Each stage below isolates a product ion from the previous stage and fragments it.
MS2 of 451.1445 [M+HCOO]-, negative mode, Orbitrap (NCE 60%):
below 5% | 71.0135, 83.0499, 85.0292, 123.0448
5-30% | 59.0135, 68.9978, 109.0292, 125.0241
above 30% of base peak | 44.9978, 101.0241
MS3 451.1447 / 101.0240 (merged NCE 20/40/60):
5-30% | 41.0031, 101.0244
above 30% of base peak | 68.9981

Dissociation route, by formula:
C18H27O13-, minus C14H22O10 gives C4H5O3-
1. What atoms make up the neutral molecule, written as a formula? C17H26O11
2. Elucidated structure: COC(=O)C1=COC(OC2OC(CO)C(O)C(O)C2O)C2C1C(O)CC2(C)O
3. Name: Shanzhiside methyl ester
